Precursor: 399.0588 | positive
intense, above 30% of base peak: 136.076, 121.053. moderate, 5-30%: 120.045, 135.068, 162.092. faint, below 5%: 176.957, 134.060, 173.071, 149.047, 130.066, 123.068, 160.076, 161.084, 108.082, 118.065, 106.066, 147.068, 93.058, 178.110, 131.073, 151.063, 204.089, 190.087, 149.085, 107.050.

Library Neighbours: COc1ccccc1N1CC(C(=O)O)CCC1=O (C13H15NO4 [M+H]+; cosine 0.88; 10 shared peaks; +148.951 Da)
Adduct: [M+H]+
Candidate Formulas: C17H16ClFN2O4S (+3.0 ppm), C10H25Cl2N4O2PS2 (-4.6 ppm), C20H12F2N2O3S (-5.4 ppm), C14H20ClFN2O4S2 (-5.5 ppm), C13H17F6O3PS (-6.3 ppm); 247 CHNOPSFCl formulas within 10 ppm
Formula: C17H16ClFN2O4S
Precursor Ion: C17H17ClFN2O4S+
Fragments: 176.957 C6H3ClFOS+; 136.076 C8H10NO+; 134.060 C8H8NO+; 120.045 C7H6NO+
Rdbe: 10
Smiles: COc1ccccc1N1CCC(NS(=O)(=O)c2cc(Cl)ccc2F)C1=O
Instrument: Bruker timsTOF Pro 2
Collision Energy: 40 eV
Ccs: 187.9
